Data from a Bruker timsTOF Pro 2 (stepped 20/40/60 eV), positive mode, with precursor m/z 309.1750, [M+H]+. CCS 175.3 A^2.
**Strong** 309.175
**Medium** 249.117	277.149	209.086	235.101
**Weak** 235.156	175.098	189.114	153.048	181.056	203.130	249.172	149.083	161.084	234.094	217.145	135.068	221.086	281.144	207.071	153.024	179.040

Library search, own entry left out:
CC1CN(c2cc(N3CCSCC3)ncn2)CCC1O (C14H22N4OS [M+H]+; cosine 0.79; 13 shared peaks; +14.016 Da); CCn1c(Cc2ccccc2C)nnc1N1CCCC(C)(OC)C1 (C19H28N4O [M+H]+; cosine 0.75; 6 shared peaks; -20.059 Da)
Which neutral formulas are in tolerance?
C15H24N4OS (+2.1 ppm), C10H19F3N8 (-2.4 ppm), C14H28O5S (+6.4 ppm), C19H26ClF (-9.7 ppm); 22 CHNOPSFCl formulas within 10 ppm
Identify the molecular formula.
C15H24N4OS
Does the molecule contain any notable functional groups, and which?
methoxy; thioether; piperidine; pyrimidine
Structure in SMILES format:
COC1CN(c2cc(N3CCSCC3)ncn2)CCC1C
